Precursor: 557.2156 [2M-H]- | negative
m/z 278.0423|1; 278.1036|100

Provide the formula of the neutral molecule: C14H17NO5
Assigned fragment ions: 278.1036 C14H16NO5-
Which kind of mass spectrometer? Bruker timsTOF Pro 2
CE: 20 eV
CCS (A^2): 226.2
